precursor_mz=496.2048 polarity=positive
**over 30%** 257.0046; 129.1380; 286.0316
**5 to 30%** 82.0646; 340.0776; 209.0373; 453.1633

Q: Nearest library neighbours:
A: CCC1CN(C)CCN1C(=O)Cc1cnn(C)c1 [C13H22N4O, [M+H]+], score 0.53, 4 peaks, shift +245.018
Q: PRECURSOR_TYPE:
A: [M+H]+
Q: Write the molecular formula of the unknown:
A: C22H33N5O4S2
Q: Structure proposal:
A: CCCN1CCN(C(=O)C2CCN(S(=O)(=O)c3cc(-c4noc(CC)n4)sc3C)CC2)CC1
Q: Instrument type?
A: Orbitrap ID-X
Q: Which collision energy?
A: 45% (normalized)
